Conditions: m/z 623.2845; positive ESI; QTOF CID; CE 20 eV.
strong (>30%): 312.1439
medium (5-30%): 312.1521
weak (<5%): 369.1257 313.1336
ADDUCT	[2M+H]+
NEUTRAL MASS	311.1382
FORMULA	C16H17N5O2
PRECURSOR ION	C32H35N10O4+
FRAGMENTS	312.1439 C16H18N5O2+
SMILES	O=C1CC(C(=O)NCc2nnc3n2CCC3)c2ccccc2N1
